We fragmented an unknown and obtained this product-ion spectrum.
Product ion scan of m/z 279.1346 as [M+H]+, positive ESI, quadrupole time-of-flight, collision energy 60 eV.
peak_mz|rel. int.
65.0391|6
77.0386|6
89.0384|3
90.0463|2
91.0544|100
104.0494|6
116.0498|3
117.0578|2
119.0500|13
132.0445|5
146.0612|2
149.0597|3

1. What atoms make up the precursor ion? C14H19N2O4+
2. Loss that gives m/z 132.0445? C6H13NO3
3. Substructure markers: 91.0544 = benzyl/tropylium; 77.0386 = phenyl
4. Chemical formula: C14H18N2O4
5. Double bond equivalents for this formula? 7
6. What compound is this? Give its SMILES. COCc1ccccc1C(=O)N1CCOC(C(N)=O)C1
